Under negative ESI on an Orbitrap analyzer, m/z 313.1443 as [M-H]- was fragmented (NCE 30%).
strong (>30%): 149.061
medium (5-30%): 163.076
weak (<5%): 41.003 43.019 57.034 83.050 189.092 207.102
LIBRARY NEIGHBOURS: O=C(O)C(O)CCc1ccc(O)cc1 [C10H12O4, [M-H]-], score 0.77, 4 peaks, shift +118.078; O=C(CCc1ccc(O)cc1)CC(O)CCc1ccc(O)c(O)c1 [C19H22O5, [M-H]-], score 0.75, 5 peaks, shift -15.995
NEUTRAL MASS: 314.1518
FORMULA: C19H22O4
FRAGMENTS: 163.076 C10H11O2-; 149.061 C9H9O2-; 57.034 C3H5O-; 43.019 C2H3O-
CLASS: Diarylheptanoids / Linear diarylheptanoids
NP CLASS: Shikimates and Phenylpropanoids; Diarylheptanoids; Linear diarylheptanoids
GROUPS: ketone, phenol, alcohol, benzene ring
SMILES: O=C(CCc1ccc(O)cc1)CC(O)CCc1ccc(O)cc1
NAME: Platyphyllonol
